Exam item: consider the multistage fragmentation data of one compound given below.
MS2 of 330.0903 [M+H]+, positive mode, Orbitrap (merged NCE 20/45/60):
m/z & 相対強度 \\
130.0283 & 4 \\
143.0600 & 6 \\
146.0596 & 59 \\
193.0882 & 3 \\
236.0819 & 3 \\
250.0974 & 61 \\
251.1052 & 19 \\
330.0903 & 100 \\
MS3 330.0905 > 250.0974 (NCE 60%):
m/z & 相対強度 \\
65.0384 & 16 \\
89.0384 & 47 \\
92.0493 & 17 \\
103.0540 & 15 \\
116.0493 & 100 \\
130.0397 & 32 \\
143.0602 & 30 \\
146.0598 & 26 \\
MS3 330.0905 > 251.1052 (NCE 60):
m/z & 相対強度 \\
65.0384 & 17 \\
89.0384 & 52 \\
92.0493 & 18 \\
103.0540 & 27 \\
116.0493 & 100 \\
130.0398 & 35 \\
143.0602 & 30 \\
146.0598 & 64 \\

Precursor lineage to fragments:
C16H16N3O3S+ -(CH4O2S)-> C15H12N3O+
C16H16N3O3S+ -(CH3O2S)-> C15H13N3O+
Give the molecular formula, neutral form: C16H15N3O3S
Assigned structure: Cc1nn(-c2ccc(NS(C)(=O)=O)cc2)c(=O)c2ccccc12
